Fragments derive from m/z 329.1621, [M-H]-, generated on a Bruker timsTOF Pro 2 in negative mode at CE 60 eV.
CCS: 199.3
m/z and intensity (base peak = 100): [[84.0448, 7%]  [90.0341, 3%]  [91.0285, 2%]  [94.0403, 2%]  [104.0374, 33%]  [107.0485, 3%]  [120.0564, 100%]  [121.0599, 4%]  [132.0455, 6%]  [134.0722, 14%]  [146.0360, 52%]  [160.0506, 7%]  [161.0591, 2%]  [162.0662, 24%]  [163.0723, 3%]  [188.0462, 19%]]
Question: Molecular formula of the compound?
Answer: C17H22N4O3
Question: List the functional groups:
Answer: amide; lactam; furan; pyrazole
Question: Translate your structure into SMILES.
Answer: o1c(C)ccc1-c1cc(NC(=O)C(C(C)C)N2CCCC2=O)[nH]n1
